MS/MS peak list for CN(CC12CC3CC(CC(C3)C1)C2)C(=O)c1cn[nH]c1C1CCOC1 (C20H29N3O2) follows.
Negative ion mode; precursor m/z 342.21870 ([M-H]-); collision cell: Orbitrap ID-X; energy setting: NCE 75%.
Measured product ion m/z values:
**dominant (over 30%)** 133.04004,312.20731
**intermediate (5 to 30%)** 121.04011,148.05080,162.06659,342.21817
